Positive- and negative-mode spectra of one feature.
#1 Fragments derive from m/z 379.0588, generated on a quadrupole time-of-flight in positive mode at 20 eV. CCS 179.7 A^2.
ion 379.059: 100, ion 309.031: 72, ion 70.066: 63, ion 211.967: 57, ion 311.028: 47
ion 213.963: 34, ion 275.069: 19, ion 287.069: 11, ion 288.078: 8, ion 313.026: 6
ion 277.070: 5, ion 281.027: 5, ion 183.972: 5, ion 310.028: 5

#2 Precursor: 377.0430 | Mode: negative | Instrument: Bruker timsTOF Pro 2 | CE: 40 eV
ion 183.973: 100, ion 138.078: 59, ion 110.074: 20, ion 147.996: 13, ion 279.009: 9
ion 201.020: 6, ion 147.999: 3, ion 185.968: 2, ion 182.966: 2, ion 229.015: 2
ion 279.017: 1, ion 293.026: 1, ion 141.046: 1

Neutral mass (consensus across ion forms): 378.0515 from 379.0588 as [M+H]+, 378.0503 from 377.0430 as [M-H]-
Candidate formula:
C14H12Cl2N8O
Label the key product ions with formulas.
from the [M+H]+ precursor, 309.031 C13H11Cl2N4O+, 275.069 C13H12ClN4O+, 70.066 C4H8N+
Resolved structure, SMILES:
O=C(c1cnnn1-c1cccc(Cl)c1Cl)N1CCCC1c1nnn[nH]1
